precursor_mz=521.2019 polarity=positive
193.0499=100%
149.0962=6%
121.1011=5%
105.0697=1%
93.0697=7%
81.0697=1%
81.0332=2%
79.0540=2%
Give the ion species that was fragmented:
[M+H]+
Suggest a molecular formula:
C26H32O11
Predicted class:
Lipids and lipid-like molecules / Saccharolipids
Identity:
cypellocarpin C
Structural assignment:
Cc1cc(=O)c2c(O)cc(OC3OC(COC(=O)C4=CCC(C(C)(C)O)CC4)C(O)C(O)C3O)cc2o1
MS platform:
Orbitrap ID-X
CE:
NCE 60
